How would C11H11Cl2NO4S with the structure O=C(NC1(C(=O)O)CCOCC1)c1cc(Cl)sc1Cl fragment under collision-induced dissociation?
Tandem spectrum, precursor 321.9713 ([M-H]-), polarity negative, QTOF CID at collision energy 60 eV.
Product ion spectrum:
# +++ (over 30%)
133.012, 114.941, 104.980, 80.980
# ++ (5 to 30%)
96.972
Ion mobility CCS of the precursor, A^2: 179.0
